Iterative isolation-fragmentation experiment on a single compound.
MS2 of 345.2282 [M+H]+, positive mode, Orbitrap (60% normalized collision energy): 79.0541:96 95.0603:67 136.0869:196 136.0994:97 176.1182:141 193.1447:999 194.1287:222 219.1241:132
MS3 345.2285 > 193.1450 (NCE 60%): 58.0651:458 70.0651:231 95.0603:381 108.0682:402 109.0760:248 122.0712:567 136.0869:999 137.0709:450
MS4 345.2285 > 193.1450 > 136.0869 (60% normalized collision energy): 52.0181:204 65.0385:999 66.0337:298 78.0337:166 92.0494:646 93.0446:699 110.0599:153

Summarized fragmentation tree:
C19H29N4O2+ -(C9H12O2)-> C10H17N4+ -(C3H7N)-> C7H10N3+
What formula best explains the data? C19H28N4O2. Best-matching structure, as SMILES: C1CC(C2CC2C(=O)Nc2cc(N3CCN(C)CC3)ccn2)CCO1.
